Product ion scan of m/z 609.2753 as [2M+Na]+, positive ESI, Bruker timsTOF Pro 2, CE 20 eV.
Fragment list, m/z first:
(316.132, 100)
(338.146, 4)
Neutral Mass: 293.1427
Formula: C16H20FNO3
